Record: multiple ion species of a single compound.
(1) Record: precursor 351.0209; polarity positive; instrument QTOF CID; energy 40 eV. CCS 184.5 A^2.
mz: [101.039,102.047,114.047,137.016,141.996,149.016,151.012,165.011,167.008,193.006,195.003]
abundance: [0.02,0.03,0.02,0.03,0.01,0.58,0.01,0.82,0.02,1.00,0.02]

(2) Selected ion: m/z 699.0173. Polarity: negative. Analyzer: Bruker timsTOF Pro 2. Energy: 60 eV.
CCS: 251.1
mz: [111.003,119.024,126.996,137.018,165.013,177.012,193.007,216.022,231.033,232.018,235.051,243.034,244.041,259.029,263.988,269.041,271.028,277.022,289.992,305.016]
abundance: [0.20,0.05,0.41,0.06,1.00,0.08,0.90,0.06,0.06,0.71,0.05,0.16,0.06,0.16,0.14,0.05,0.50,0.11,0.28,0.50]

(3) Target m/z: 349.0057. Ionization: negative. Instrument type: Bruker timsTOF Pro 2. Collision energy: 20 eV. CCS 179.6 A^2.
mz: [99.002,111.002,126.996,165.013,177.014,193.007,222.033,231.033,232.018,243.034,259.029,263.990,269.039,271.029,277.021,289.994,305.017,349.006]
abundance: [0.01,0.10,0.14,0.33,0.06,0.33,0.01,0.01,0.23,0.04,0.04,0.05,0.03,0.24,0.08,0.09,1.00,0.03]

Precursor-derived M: 350.0136 from 351.0209 as [M+H]+; 350.0123 from 699.0173 as [2M-H]-; 350.0130 from 349.0057 as [M-H]-.
- Empirical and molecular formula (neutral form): C15H11ClN2O4S
- Product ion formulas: from the [M+H]+ precursor, 193.006 C10H6ClO2+; 165.011 C9H6ClO+; 149.016 C9H6Cl+; 102.047 C8H6+
- Structure, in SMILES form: O=C(NCc1nc(C(=O)O)cs1)C1=Cc2cc(Cl)ccc2OC1
